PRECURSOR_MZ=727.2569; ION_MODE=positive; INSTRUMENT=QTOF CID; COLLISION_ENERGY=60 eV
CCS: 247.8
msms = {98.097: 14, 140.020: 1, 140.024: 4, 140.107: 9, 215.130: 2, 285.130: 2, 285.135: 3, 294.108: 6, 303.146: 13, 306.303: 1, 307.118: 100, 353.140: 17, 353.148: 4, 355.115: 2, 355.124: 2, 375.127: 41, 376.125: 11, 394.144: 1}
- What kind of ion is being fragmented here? [2M+Na]+
- Empirical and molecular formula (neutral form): C16H18F2N4O3
- formula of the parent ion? C32H36F4N8NaO6+
- SMILES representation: C1CCCC1C(NC(C)=O)c1nc(-c2ccnc(OC(F)F)c2)no1
- Give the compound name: N-[cyclopentyl({3-[2-(difluoromethoxy)pyridin-4-yl]-1,2,4-oxadiazol-5-yl})methyl]acetamide
